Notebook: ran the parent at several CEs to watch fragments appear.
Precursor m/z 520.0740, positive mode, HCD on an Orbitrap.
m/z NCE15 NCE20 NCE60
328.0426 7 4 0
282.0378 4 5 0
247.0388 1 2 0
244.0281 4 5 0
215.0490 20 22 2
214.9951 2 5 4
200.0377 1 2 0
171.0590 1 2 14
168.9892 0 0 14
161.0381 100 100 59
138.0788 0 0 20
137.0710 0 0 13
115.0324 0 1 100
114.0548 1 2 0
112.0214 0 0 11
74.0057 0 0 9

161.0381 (C5H9N2O2S+) rules the low-energy spectrum, and 115.0324 (C4H7N2S+) rules the high-energy one.
Q: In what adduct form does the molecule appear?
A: [M+H]+
Q: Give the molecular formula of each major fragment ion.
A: 161.0381 C5H9N2O2S+; 115.0324 C4H7N2S+; 112.0214 C5H6NS+
Q: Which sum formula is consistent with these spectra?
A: C16H21N7O7S3
Q: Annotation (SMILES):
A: COC1(NC(=O)CSCC(N)C(=O)O)C(=O)N2C(C(=O)O)=C(CSc3nnnn3C)CSC21
Q: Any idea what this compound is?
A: Cefminox
